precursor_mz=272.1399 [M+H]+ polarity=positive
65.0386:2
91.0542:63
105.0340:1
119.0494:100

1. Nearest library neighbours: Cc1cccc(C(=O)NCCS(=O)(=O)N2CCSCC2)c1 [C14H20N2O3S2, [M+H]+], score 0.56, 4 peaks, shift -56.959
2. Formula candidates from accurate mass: C10H20F3N3S (-1.4 ppm), C15H17N3O2 (+2.0 ppm), C14H22ClNO2 (-4.7 ppm), C8H22FN5S2 (+9.4 ppm); 18 CHNOPSFCl formulas within 10 ppm
3. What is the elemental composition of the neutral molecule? C15H17N3O2
4. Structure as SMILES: Cc1ccc(C(=O)N2CCCCC2c2ncon2)cc1
5. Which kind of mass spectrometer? Bruker timsTOF Pro 2
6. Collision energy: 40 eV
7. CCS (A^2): 159.3
